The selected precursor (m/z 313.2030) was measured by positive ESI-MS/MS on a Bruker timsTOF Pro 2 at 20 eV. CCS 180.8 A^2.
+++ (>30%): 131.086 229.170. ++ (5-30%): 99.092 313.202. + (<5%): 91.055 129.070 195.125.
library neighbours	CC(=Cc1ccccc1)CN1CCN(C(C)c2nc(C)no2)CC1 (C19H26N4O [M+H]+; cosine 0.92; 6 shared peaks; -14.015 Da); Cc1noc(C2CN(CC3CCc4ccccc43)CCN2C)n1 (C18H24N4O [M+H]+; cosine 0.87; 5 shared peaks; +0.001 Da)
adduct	[M+H]+
formula	C18H24N4O
fragments	229.170 C15H21N2+; 131.086 C10H11+; 99.092 C5H11N2+
diagnostic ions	91.055 = benzyl/tropylium
smiles	N1(C)CCN(CC2CC2c2ccccc2)CC1c1nc(C)no1
